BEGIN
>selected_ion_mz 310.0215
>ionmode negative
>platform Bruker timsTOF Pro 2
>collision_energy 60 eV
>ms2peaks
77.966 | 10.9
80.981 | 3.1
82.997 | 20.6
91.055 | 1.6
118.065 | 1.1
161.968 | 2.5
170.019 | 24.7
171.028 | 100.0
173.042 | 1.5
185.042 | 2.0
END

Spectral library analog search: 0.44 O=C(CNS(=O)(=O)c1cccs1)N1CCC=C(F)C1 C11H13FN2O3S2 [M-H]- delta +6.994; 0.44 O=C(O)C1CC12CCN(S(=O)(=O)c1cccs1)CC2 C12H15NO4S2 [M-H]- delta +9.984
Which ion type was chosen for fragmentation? [M-H]-
Computed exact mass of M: 311.0286
Formulas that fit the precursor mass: C13H13NO4S2 (+0.6 ppm), C10H9ClF3N3O3 (+1.0 ppm), C10H11F2NO6S (+4.1 ppm), C11H10FN5OS2 (-7.4 ppm); 66 CHNOPSFCl formulas within 10 ppm
Give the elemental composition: C13H13NO4S2
The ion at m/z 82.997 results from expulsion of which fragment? C9H9NO4S
What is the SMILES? c1ccc(CCNS(=O)(=O)c2cccs2)cc1C(=O)O
